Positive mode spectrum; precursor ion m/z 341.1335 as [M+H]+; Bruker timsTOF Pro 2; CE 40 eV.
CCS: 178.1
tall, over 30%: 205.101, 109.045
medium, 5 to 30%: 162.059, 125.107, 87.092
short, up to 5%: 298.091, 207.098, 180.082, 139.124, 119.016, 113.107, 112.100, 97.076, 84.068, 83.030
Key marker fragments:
109.045 = fluorobenzyl
Based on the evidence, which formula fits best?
C16H21FN2O3S
What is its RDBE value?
7
SMILES:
O=C(Cc1ccccc1F)N1CCN(C2CCS(=O)(=O)C2)CC1
Best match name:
3-{4-[2-(2-fluorophenyl)acetyl]piperazin-1-yl}-1lambda6-thiolane-1,1-dione
